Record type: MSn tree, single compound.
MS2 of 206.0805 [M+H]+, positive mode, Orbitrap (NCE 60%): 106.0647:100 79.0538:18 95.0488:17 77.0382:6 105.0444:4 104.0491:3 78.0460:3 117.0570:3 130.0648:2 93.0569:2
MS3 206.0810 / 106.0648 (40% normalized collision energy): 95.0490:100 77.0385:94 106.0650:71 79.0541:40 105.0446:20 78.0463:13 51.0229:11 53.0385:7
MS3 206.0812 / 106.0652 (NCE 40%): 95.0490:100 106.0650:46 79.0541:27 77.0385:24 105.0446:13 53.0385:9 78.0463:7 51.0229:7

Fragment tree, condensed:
C11H12NO3+, minus C4H4O3 gives C7H8N+
C11H12NO3+, minus C4H4O3 gives C7H8N+
1. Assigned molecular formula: C11H11NO3
2. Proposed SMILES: O=C(O)C1CC(=O)N(c2ccccc2)C1
